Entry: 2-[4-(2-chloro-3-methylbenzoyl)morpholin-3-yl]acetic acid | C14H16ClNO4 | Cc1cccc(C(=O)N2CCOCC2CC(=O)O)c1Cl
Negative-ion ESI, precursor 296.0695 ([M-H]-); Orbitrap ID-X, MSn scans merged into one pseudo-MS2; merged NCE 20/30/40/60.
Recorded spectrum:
DOMINANT, 30-100%: 57.0341 [C3H5O-] / 252.0791 [C13H15ClNO2-] / 296.0690 [C14H15ClNO4-] | INTERMEDIATE, 5-30%: 125.0160 [C7H6Cl-] | MINOR, 0-5%: 169.0057 / 194.0374 [C10H9ClNO-]
